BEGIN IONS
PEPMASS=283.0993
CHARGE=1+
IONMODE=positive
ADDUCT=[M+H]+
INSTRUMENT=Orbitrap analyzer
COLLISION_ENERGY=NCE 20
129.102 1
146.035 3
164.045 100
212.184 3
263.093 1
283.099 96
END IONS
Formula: C15H11FN4O
Smiles: c12nccc(C(=O)N3CCc4ccc(F)cc43)c1[nH]cn2
